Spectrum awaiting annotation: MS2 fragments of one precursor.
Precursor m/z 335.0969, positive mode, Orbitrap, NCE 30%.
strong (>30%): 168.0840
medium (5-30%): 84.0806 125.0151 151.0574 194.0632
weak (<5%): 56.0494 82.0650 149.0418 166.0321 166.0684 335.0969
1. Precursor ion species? [M+H]+
2. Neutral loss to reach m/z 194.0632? C7H8ClN
3. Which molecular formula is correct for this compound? C17H19ClN2OS
4. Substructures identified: urea; benzene ring; piperidine; thiophene; aryl chloride
5. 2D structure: C1CC(c2ccsc2)CCN1C(=O)NCc1ccc(Cl)cc1
